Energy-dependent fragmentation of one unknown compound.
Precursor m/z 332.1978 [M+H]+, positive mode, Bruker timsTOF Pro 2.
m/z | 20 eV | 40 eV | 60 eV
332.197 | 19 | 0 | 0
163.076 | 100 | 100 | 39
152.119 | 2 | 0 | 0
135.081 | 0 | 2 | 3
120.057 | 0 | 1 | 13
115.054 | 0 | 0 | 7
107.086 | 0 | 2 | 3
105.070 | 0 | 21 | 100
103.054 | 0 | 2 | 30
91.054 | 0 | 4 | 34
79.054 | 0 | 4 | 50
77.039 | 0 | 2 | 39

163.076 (C10H11O2+) is most intense at low collision energy but is overtaken by 105.070 (C8H9+) at high collision energy.
Fragments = 163.076 C10H11O2+, 120.057 C6H6N3+, 105.070 C8H9+, 103.054 C8H7+, 91.054 C7H7+, 79.054 C6H7+, 77.039 C6H5+
Formula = C18H25N3O3
Smiles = COc1c(C)cc(C(=O)N2CCC(N3CCNC3=O)CC2)cc1C
